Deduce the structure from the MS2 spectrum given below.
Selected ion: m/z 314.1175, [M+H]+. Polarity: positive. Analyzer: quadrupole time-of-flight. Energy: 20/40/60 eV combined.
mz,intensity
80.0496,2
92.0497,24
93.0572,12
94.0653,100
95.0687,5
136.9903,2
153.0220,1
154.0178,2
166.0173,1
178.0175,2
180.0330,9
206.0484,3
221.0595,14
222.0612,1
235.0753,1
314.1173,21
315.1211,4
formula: C16H16ClN5
smiles: N#Cc1cnc(N2CCN(Cc3cccnc3)CC2)c(Cl)c1
